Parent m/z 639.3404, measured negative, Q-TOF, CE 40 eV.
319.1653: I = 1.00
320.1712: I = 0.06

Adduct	[2M-H]-
Formula	C17H24N2O4
Fragments	319.1653 C17H23N2O4-
Rdbe	7
